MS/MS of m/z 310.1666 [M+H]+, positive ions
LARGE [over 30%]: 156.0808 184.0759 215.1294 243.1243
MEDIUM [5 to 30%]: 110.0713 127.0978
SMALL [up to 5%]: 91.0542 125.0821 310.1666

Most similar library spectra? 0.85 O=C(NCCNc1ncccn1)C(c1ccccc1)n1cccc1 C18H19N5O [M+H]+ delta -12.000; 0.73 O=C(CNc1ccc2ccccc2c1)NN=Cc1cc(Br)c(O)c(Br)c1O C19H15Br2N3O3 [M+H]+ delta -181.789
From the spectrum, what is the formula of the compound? C17H19N5O
Major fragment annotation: 215.1294 C12H15N4+, 184.0759 C12H10NO+, 156.0808 C11H10N+
Which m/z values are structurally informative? 91.0542 = benzyl/tropylium
Proposed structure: Cn1cnc(CCNC(=O)C(c2ccccc2)n2cccc2)n1
Name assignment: N-[2-(1-methyl-1H-1,2,4-triazol-3-yl)ethyl]-2-phenyl-2-(1H-pyrrol-1-yl)acetamide
Instrument: Orbitrap ID-X
Energy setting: NCE 30
